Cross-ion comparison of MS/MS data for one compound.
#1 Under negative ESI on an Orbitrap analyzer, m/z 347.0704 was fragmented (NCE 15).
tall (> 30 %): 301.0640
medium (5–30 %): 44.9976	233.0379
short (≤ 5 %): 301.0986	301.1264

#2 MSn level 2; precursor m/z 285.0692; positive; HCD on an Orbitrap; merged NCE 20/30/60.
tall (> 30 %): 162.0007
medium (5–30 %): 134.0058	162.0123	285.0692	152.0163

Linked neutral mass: 302.0722 from 347.0704 as [M+HCOO]-; 302.0725 from 285.0692 as [M+H-H2O]+
Q: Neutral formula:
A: C15H14N2O3S
Q: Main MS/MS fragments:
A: from the [M+HCOO]- precursor, 301.0640 C15H13N2O3S-; 233.0379 C11H9N2O2S-
Q: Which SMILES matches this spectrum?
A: CC(O)(CNC(=O)c1ccc2ncsc2c1)c1ccco1
